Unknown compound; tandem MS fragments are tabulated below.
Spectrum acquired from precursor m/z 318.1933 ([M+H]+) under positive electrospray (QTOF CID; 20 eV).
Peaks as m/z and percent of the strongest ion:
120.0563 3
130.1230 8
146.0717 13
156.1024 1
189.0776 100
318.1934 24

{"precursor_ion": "C16H24N5O2+", "fragments": "189.0776 C9H9N4O+; 146.0717 C8H8N3+; 130.1230 C7H16NO+; 120.0563 C6H6N3+", "formula": "C16H23N5O2", "smiles": "O1CC(CC)N(C(=O)NC(C)c2nnc3ccccn23)CC1C", "name": "5-ethyl-2-methyl-N-(1-{[1,2,4]triazolo[4,3-a]pyridin-3-yl}ethyl)morpholine-4-carboxamide"}
